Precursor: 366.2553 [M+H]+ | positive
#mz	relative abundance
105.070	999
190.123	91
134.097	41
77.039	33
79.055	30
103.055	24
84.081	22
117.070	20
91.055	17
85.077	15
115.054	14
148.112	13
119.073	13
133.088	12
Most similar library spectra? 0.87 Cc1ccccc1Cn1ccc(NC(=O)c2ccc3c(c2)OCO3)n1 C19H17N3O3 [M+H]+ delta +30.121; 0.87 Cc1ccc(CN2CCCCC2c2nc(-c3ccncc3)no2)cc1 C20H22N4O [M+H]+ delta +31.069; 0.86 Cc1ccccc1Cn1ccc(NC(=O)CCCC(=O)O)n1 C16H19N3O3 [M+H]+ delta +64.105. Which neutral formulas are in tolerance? C20H32FN3O2 (+0.5 ppm), C15H33ClFN7 (+2.8 ppm), C23H31N3O (+3.6 ppm), C13H29F2N9O (+4.7 ppm), C16H28FN9 (+7.8 ppm); 18 CHNOPSFCl formulas within 10 ppm. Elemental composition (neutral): C23H31N3O. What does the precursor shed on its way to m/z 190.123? C11H16N2. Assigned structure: Cc1ccccc1CC(=O)NCCCN1CCN(C)CC1c1ccccc1. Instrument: Bruker timsTOF Pro 2. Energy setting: 60 eV. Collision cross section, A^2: 190.8.
